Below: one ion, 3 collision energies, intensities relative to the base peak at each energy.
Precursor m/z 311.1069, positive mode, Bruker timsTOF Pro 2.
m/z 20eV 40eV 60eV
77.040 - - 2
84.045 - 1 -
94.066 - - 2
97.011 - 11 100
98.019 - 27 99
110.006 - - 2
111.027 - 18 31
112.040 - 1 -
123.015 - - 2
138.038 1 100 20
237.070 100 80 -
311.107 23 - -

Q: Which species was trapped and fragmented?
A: [M+H]+
Q: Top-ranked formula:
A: C14H18N2O4S
Q: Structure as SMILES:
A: CCOC(=O)C(C)(C)c1csc(CN2C(=O)CCC2=O)n1
Q: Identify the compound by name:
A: ethyl 2-{2-[(2,5-dioxopyrrolidin-1-yl)methyl]-1,3-thiazol-4-yl}-2-methylpropanoate
